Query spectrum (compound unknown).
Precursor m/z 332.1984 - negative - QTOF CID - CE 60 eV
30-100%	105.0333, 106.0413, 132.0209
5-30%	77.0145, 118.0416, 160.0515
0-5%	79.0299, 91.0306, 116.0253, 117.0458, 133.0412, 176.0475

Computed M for [M-H]-: 332.1984 + 1.0073 = 333.2057
Elemental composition C18H27N3O3 (+1.3 ppm, RDBE 7), picked from 17 formulas within 10 ppm.
Annotated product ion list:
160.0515 C8H6N3O-, loss of C10H20O2
132.0209 C6H2N3O-, loss of C12H24O2
118.0416 C6H4N3-, loss of C12H22O3
106.0413 C5H4N3-, loss of C13H22O3
91.0306 C5H3N2-, loss of C13H23NO3
Fragment-to-structure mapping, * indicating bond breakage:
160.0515 *C(C)C(=O)Nc1cc(C#N)cn1*
132.0209 *C(=O)Nc1cc(C#N)cn1*
106.0413 *Nc1cc(C#N)cn1*
91.0306 *c1cc(C#N)cn1*
What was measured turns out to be CC(OCC1CCCCO1)C(=O)Nc1cc(C#N)cn1C(C)(C)C, i.e. C18H27N3O3.
